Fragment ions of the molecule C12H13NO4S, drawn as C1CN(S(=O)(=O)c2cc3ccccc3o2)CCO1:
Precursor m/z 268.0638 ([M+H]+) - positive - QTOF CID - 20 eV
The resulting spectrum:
Minor, 0-5%: 176.1085 / 268.0651 [C12H14NO4S+] / 89.0391 [C7H5+] / 160.0766 / 84.0451 [C4H6NO+] / 202.0864. Intermediate, 5-30%: 133.0292 / 86.0608 [C4H8NO+] / 150.0227 [C4H8NO3S+] / 87.0680 [C4H9NO+] / 117.0336 [C8H5O+]. Dominant, 30-100%: 204.1028 / 180.9962 [C8H5O3S+].
